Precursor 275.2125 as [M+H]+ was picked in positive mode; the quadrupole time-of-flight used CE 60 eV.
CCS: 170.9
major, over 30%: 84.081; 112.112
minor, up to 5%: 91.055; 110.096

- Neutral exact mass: 274.2045
- Give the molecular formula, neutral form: C17H26N2O
- Groups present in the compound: amide; tertiary amine; benzene ring; piperidine
- Structural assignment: CCc1ccccc1CNC(=O)C1CCCCN1CC
